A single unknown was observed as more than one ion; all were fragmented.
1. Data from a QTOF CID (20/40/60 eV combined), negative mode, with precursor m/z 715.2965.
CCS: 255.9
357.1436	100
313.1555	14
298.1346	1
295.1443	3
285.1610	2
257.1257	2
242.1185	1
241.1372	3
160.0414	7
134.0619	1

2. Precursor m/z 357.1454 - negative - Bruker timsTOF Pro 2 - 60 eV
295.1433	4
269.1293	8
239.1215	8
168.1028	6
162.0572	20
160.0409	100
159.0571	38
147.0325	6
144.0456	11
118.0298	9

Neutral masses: 358.1519 from 715.2965 as [2M-H]-; 358.1527 from 357.1454 as [M-H]-.
Q: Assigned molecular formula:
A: C19H22N2O5
Q: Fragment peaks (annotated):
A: from the [2M-H]- precursor, 357.1436 C19H21N2O5-, 313.1555 C18H21N2O3-, 295.1443 C18H19N2O2-, 160.0414 C9H6NO2-
Q: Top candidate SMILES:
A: CC1Oc2c(cccc2C(=O)N2C(C(=O)O)CC3CCCCC32)NC1=O
